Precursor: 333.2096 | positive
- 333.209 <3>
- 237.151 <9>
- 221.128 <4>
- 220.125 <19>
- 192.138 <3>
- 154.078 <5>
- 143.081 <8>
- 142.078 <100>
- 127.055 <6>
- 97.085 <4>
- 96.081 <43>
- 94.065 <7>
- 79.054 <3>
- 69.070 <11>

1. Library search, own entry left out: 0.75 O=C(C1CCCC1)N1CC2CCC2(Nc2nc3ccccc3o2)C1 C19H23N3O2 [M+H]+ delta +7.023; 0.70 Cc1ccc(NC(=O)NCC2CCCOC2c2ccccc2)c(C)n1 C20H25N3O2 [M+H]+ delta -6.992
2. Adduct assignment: [M+H]+
3. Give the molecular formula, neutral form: C18H25FN4O
4. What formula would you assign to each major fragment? 237.151 C12H18FN4+; 220.125 C12H15FN3+; 142.078 C6H9FN3+; 96.081 C6H10N+; 69.070 C5H9+
5. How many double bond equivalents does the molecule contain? 8
6. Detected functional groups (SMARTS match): amide; pyrrolidine; pyrimidine; aryl fluoride
7. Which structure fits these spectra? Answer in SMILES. CCc1ncnc(NC23CCC2CN(C(=O)C2CCCC2)C3)c1F
8. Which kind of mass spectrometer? Bruker timsTOF Pro 2
9. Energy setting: 40 eV
10. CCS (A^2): 185.1
